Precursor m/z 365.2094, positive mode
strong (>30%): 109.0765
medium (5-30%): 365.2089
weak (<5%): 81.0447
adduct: [M+H]+
formula: C20H24N6O
precursor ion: C20H25N6O+
smiles: CCn1cc(CN2CC3CCCC3(c3nc(-c4cccnc4)no3)C2)cn1
instrument: Bruker timsTOF Pro 2
collision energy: 20 eV
ccs: 189.0
